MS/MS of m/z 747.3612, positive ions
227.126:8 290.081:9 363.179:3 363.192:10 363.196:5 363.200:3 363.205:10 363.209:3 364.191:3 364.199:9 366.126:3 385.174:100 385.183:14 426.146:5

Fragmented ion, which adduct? [2M+Na]+. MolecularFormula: C20H22N6O. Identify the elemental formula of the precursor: C40H44N12NaO2+. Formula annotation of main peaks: 385.174 C20H22N6NaO+. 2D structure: Cc1cc(C)n(-c2ccc(C(=O)Nc3ccc(N4CCCC4)nc3)cn2)n1. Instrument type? Bruker timsTOF Pro 2. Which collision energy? 40 eV. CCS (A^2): 284.6.
